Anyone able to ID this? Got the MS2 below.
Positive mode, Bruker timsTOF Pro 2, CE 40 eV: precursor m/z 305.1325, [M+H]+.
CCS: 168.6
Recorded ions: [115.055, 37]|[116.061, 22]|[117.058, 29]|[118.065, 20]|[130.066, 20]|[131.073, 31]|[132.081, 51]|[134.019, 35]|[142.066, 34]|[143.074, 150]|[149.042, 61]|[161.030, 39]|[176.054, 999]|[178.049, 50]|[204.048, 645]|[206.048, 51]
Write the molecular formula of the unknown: C16H20N2O2S. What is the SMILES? Cc1sc(-n2cccc2)c(C(=O)NCC2CCOC2)c1C.
